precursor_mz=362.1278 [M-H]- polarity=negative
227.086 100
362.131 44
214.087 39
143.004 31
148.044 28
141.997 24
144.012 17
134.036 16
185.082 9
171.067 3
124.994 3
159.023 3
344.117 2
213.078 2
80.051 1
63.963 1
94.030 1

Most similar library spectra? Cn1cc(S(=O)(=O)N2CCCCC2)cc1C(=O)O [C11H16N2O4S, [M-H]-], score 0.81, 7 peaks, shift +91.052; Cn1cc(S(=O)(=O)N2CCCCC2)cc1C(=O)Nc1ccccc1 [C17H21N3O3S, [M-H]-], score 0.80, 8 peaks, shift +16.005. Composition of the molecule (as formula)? C16H21N5O3S. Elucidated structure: Cc1nnccc1NC(=O)c1cc(S(=O)(=O)N2CCCCC2)cn1C. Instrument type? Bruker timsTOF Pro 2. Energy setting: 40 eV. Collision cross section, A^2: 191.1.
